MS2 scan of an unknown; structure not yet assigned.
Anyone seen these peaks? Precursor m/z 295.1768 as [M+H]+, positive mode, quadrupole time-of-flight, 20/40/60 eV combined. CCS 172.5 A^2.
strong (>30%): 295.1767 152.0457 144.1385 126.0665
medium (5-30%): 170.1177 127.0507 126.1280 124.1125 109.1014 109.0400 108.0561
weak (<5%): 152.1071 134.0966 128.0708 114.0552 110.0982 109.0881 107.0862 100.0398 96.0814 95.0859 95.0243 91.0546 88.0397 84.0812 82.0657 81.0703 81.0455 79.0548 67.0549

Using [M+H]+, the arithmetic 295.1768 - 1.0073 gives 294.1695 Da for M.
13 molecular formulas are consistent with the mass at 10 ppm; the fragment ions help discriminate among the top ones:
C14H22N4O3 +1.1 ppm, 98%
C11H23FN4O4 -2.8 ppm, 40%
C9H23ClN8O +4.0 ppm, 59%
C8H23N8O2P +4.6 ppm, 63%
C12H21F3N4O +9.4 ppm, 49%
C14H22N4O3 is favoured by the fragmentation data (+1.1 ppm; RDBE 6).
Diagnostic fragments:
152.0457 C6H6N3O2+, loss of C8H17NO
144.1385 C8H18NO+, loss of C6H5N3O2
127.0507 C5H7N2O2+, loss of C9H16N2O
126.1280 C8H16N+, loss of C6H7N3O3
126.0665 C5H8N3O+, loss of C9H15NO2
Structural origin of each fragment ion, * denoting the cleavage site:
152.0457 *C(=O)Nc1ccnc(OC)n1
144.1385 *N1CCC(O)CC(C)(C)C1
126.1280 *C1CCN(*)CC(C)(C)C1
126.0665 *Nc1ccnc(OC)n1
Output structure OC1CCN(C(=O)Nc2ccnc(OC)n2)CC(C)(C)C1, formula C14H22N4O3.
Stereo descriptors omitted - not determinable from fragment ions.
